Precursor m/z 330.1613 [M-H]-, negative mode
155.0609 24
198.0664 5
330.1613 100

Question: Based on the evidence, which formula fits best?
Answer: C21H21N3O
Question: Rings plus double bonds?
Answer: 13
Question: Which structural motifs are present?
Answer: amide; benzene ring; pyridine
Question: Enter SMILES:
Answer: c1ccncc1-c1ccc(C(=O)NC(C)c2ccc(C)cc2C)cn1
Question: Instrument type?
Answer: Orbitrap ID-X
Question: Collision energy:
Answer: NCE 20%
